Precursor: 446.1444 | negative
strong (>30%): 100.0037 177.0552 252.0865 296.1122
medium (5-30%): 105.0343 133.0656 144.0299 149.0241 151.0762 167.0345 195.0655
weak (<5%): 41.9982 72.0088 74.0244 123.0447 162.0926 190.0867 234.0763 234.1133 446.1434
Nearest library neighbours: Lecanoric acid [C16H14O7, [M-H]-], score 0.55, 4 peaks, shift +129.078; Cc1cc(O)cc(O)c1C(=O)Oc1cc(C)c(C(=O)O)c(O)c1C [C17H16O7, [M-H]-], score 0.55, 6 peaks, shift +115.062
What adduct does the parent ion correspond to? [M-H]-
Which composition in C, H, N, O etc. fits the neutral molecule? C22H25NO9
Assigned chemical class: Depsides and depsidones
Proposed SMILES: c1(O)c(C)c(O)c(C)c(C)c1C(=O)Oc1cc(C)c(C(=O)NC(C(=O)O)C(C)O)c(O)c1
Instrument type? Orbitrap ID-X
Collision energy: NCE 15/20/30/60 merged
